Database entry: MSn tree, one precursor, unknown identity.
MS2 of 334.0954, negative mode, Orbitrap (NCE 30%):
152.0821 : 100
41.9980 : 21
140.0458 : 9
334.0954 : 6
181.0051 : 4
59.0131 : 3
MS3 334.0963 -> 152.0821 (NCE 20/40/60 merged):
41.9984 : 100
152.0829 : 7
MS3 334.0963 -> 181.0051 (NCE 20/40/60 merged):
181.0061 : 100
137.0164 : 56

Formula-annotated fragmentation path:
C16H17ClN3O3- -(C9H7ClO2)-> C7H10N3O-
Q: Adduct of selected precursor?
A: [M-H]-
Q: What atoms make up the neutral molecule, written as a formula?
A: C16H18ClN3O3
Q: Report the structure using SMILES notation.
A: Cc1nn(C)c(C)c1C(=O)NC(CC(=O)O)c1cccc(Cl)c1
